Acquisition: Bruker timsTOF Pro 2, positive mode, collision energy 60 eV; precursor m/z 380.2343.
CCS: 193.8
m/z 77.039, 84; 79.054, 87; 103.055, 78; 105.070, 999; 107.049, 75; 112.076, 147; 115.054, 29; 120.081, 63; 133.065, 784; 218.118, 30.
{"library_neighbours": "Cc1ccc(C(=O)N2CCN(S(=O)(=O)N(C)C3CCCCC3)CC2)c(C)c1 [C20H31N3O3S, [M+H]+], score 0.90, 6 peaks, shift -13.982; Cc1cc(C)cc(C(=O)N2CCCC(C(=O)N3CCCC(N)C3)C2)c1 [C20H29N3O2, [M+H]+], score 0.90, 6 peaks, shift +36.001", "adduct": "[M+H]+", "neutral_mass": "379.2260", "candidate_formulas": "C23H29N3O2 (+2.8 ppm), C20H33ClF3N (+4.4 ppm), C18H30ClN7 (+5.0 ppm); 35 CHNOPSFCl formulas within 10 ppm", "formula": "C23H29N3O2", "diagnostic_ions": "77.039 = phenyl", "smiles": "CC(CNC(=O)C1COc2ccccc2C1)N1CCN(c2ccccc2)CC1"}
